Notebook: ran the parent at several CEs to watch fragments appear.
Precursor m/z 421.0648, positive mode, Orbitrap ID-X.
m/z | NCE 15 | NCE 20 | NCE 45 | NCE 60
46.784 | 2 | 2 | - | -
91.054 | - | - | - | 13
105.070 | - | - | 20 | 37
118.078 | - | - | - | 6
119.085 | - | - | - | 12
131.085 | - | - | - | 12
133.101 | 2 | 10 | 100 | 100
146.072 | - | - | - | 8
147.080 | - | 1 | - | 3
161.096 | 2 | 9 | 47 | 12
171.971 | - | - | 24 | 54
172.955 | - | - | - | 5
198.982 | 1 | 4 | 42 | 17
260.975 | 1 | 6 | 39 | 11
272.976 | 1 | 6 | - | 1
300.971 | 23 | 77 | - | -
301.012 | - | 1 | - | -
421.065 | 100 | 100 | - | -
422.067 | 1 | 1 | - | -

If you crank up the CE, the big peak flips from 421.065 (C19H19Cl2N4OS+) to 133.101 (C10H13+).
{"adduct": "[M+H]+", "fragments": "300.971 C10H7Cl2N4OS+, 260.975 C8H7Cl2N4S+, 161.096 C11H13O+, 133.101 C10H13+, 131.085 C10H11+, 119.085 C9H11+, 105.070 C8H9+", "formula": "C19H18Cl2N4OS", "smiles": "Cc1cc(C)c(C(=O)CSc2nnc(-c3ccc(Cl)cc3Cl)n2N)c(C)c1"}
